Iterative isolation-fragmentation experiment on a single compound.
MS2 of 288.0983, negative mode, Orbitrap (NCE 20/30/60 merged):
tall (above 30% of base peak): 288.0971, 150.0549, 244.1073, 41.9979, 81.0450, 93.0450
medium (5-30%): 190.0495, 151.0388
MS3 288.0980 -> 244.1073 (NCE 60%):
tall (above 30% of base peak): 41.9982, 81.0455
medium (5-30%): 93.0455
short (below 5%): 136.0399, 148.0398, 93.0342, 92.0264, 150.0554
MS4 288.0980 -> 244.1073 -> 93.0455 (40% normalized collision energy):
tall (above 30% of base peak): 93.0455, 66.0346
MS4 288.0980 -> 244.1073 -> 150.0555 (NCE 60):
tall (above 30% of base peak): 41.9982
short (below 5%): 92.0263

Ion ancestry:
C14H14N3O4- -(CO2)-> C13H14N3O2- -(C8H9NO2)-> C5H5N2-
C14H14N3O4- -(CO2)-> C13H14N3O2- -(C5H6N2)-> C8H8NO2-
1. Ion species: [M-H]-
2. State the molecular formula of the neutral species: C14H15N3O4
3. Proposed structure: O=C(NC(Cc1cnc[nH]1)C(=O)O)c1ccc(OC)cc1
